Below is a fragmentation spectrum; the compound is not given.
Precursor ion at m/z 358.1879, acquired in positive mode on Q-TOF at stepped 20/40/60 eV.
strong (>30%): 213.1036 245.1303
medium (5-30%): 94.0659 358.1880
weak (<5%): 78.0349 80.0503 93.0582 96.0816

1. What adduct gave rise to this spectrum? [M+H]+
2. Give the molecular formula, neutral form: C18H23N5O3
3. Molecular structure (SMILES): CCn1c(C2CC(OC)CN2CCOc2ccc(C#N)cc2)n[nH]c1=O
